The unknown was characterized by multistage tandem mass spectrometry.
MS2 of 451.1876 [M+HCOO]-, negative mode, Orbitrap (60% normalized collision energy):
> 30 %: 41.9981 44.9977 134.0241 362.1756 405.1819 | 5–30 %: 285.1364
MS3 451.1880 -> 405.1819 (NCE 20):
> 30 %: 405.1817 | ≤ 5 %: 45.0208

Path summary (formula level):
C25H27N2O6- -(CH2O2)-> C24H25N2O4-
Q: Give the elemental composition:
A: C24H26N2O4
Q: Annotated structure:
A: NC(=O)c1cccc(Oc2ccc(NC(=O)C34CC5CC(CC(O)(C5)C3)C4)cc2)c1
